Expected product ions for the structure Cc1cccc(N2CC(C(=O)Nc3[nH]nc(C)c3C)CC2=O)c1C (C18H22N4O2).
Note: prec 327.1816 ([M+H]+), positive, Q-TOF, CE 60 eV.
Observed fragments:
s > 30 %: 105.070 / 112.087 / 134.097
m 5–30 %: 77.039 / 79.054 / 95.061 / 103.054 / 130.066 / 131.073 / 144.082 / 145.089 / 173.083
CCS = 182.2
